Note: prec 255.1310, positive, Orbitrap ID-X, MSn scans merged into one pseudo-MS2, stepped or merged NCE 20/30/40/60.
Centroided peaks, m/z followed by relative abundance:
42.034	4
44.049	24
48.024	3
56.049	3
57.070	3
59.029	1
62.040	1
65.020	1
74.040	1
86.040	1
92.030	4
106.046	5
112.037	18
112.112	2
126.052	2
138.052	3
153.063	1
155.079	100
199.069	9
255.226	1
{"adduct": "[M+H]+", "neutral_mass": "254.1242", "formula": "C10H17F3N2O2", "fragments": "155.079 C5H10F3N2+; 112.037 C3H5F3N+; 44.049 C2H6N+", "smiles": "FC(F)(F)C1CN(C(=O)OC(C)(C)C)CCN1"}
